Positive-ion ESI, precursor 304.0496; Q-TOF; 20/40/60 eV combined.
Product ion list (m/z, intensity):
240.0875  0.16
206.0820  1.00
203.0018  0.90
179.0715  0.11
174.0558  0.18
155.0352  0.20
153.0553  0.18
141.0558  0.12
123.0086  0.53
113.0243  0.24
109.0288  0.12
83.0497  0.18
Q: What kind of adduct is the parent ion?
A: [M+H]+
Q: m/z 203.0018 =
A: C7H7O5S+
Q: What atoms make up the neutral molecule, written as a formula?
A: C11H13NO7S
Q: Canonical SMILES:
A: COC(=O)c1cc(S(=O)(=O)N2CC(C(=O)O)C2)oc1C
